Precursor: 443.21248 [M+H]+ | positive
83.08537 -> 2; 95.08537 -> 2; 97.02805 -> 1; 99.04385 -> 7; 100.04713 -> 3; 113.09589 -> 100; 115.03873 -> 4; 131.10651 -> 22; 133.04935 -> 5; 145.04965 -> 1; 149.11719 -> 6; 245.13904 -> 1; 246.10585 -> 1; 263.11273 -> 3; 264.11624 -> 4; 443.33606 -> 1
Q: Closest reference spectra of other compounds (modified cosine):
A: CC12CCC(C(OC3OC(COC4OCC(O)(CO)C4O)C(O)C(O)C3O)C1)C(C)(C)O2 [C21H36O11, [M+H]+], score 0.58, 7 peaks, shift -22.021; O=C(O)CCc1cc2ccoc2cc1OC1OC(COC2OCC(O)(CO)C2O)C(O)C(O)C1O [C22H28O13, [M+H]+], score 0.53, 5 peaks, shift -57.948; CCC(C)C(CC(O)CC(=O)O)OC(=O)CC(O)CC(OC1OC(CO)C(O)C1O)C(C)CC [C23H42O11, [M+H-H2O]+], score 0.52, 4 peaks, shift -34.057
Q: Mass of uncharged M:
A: 442.2050
Q: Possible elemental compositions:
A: C18H34O12 (+0.4 ppm), C19H29F2N6O2P (-1.3 ppm), C31H26N2O (+1.6 ppm), C15H26F4N8O3 (-2.7 ppm); 75 CHNOPSFCl formulas within 5 ppm
Q: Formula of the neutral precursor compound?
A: C18H34O12
Q: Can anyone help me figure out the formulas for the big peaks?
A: 149.11719 C7H17O3+, 133.04935 C5H9O4+, 131.10651 C7H15O2+, 115.03873 C5H7O3+, 113.09589 C7H13O+, 99.04385 C5H7O2+
Q: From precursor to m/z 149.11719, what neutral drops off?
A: C11H18O9
Q: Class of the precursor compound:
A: Lipids and lipid-like molecules > Fatty Acyls > Fatty acyl glycosides
Q: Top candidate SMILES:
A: CC(C)C(O)(CO)CCOC1OC(COC2OCC(O)(CO)C2O)C(O)C(O)C1O
Q: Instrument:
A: Orbitrap ID-X
Q: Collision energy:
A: NCE 20
